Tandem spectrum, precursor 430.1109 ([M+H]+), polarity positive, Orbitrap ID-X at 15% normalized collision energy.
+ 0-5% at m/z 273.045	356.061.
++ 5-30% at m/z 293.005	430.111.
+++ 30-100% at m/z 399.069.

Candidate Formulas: C18H19N7O2S2 (-1.3 ppm), C10H25Cl2N5O9 (+1.6 ppm), C11H21F5N5O3PS (+3.1 ppm), C11H16F4N9O3P (-3.2 ppm), C16H20ClN5O7 (-3.5 ppm); 118 CHNOPSFCl formulas within 5 ppm
Formula: C18H19N7O2S2
Fragments: 399.069 C17H15N6O2S2+
Neutral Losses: CH5N (methylamine) to 399.069
Smiles: CNC(=O)NC(=O)CSc1nnc(CSc2ccc(C)nn2)n1-c1ccccc1
